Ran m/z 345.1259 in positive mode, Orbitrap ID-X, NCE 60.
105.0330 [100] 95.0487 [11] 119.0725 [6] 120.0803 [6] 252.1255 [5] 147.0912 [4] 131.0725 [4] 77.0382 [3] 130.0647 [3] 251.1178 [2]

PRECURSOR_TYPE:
[M+H]+
Formulas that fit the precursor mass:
C14H24F3O2PS (-0.1 ppm), C20H21ClO3 (+2.0 ppm), C18H20N2O3S (-2.4 ppm), C15H22Cl2N4O (+4.5 ppm); 42 CHNOPSFCl formulas within 5 ppm
Which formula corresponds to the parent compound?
C18H20N2O3S
Ion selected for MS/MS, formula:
C18H21N2O3S+
Peaks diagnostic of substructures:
105.0330 = benzoyl, 77.0382 = phenyl
Output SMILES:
CCS(=O)(=O)Nc1ccc2c(c1)CN(C(=O)c1ccccc1)CC2
